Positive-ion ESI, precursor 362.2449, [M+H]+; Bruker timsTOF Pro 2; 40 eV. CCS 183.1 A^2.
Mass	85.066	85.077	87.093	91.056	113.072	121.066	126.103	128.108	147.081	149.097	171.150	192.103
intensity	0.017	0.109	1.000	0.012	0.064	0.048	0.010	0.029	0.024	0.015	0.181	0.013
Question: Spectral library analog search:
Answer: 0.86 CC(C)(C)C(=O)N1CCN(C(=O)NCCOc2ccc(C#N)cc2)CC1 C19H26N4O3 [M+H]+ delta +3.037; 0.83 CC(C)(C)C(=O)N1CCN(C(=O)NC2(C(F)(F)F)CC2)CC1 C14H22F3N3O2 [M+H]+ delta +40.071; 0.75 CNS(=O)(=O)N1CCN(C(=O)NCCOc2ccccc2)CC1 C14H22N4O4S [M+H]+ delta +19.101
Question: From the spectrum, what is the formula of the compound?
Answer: C20H31N3O3
Question: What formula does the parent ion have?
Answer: C20H32N3O3+
Question: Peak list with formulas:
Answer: 171.150 C9H19N2O+, 121.066 C8H9O+, 113.072 C5H9N2O+, 87.093 C4H11N2+, 85.077 C4H9N2+
Question: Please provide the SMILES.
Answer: COc1cccc(CCCNC(=O)N2CCN(C(=O)C(C)(C)C)CC2)c1
Question: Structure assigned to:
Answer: 4-(2,2-dimethylpropanoyl)-N-[3-(3-methoxyphenyl)propyl]piperazine-1-carboxamide
